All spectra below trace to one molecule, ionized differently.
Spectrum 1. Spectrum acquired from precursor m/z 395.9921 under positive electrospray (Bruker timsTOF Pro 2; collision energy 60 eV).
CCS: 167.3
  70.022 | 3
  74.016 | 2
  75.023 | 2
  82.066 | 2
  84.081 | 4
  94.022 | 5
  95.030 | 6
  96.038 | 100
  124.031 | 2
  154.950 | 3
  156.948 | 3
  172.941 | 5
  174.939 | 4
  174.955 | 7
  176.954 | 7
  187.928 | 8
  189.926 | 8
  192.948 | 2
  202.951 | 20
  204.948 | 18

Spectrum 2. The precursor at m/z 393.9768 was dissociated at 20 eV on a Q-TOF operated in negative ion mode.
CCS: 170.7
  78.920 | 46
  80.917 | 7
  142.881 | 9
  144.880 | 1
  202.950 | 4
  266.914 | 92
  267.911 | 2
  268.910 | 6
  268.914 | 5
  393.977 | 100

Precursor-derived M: 394.9848 from 395.9921 as [M+H]+; 394.9841 from 393.9768 as [M-H]-.
Formula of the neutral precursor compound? C13H15BrFNO5S
Peak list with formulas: from the [M+H]+ precursor, 202.951 C7H5BrFO+; 187.928 C6H2BrFO+; 174.955 C6H5BrF+; 96.038 C6H5F+; 95.030 C6H4F+
Write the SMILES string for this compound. COc1ccc(Br)c(S(=O)(=O)N2C(C)CCC2C(=O)O)c1F
